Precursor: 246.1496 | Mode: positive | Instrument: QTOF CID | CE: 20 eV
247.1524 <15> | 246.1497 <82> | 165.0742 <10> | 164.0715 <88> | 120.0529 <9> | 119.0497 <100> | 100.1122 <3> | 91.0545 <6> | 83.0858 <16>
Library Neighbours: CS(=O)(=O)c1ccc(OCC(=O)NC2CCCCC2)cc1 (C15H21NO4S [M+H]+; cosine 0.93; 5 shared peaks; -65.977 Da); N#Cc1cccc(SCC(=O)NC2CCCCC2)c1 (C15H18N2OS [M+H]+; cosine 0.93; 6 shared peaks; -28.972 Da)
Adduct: [M+H]+
Formula: C15H19NO2
Precursor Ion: C15H20NO2+
Fragments: 164.0715 C9H10NO2+; 119.0497 C8H7O+; 83.0858 C6H11+
Diagnostic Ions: 91.0545 = benzyl/tropylium
Smiles: O=C(NC1CCCCC1)C1Cc2ccccc2O1
